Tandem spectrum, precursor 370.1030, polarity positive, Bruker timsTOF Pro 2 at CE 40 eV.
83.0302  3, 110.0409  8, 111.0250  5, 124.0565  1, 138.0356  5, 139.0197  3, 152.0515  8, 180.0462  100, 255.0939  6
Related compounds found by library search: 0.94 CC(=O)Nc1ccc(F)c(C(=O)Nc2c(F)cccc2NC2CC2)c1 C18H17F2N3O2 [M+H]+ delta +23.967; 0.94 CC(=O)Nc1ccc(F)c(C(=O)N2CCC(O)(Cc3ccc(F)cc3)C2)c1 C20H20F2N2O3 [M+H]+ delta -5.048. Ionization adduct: [M+H]+. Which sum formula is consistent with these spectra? C19H16FN3O2S. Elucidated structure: CC(=O)Nc1ccc(F)c(C(=O)N(c2ccccc2)c2nc(C)cs2)c1. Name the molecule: 5-acetamido-2-fluoro-N-(4-methyl-1,3-thiazol-2-yl)-N-phenylbenzamide.
